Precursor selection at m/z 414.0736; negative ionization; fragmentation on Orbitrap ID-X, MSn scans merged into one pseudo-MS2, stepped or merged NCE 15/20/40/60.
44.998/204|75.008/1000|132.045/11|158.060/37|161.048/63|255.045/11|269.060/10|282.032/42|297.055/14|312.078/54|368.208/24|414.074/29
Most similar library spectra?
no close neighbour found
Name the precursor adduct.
[M-H]-
Which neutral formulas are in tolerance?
C15H27ClNO4PS2 (+0.3 ppm), C10H20ClF2N3O10 (+0.8 ppm), C20H15F2N3O3S (+1.6 ppm), C21H18ClNO6 (-3.3 ppm), C11H22Cl2F3N5O2S (-3.5 ppm); 118 CHNOPSFCl formulas within 5 ppm
What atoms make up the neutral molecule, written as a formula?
C21H18ClNO6
Write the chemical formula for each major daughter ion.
312.078 C18H15ClNO2-; 282.032 C16H9ClNO2-; 158.060 C10H8NO-; 75.008 C2H3O3-; 44.998 CHO2-
Interpret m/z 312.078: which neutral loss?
C3H2O4
Determine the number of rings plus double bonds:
13
Can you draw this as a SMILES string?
COc1ccc2c(c1)c(CC(=O)OCC(=O)O)c(C)n2C(=O)c1ccc(Cl)cc1
Which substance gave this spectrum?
acemetacin
